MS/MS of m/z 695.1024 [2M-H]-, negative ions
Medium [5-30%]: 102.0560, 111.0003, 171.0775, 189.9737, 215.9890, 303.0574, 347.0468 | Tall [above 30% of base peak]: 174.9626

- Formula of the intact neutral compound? C13H17ClN2O5S
- Proposed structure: CCC(NC(=O)C(C)NS(=O)(=O)c1ccc(Cl)cc1)C(=O)O
- Compound: 2-[2-(4-chlorobenzenesulfonamido)propanamido]butanoic acid
- Instrument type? Bruker timsTOF Pro 2
- CE: 60 eV
- Collision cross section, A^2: 241.3
